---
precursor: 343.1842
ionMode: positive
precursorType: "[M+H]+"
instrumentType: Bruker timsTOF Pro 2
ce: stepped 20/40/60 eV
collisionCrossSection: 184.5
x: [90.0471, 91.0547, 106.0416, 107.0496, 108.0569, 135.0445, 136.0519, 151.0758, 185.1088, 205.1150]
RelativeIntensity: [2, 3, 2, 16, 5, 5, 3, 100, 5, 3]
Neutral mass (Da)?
342.1755
Any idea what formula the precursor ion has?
C17H25F2N2O3+
Fragment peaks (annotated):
185.1088 C9H14FN2O+, 151.0758 C9H11O2+, 107.0496 C7H7O+
Q: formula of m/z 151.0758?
C9H11O2+
What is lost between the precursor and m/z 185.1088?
C8H11FO2
Indicative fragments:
107.0496 = hydroxybenzyl, 91.0547 = benzyl/tropylium
Molecular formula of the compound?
C17H24F2N2O3
Double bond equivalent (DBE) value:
6
Detected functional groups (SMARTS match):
methoxy, urea, benzene ring
Translate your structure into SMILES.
COc1ccc(CNC(=O)NCC2CCC(F)(F)CC2)cc1OC
Exam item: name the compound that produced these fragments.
1-[(4,4-difluorocyclohexyl)methyl]-3-[(3,4-dimethoxyphenyl)methyl]urea
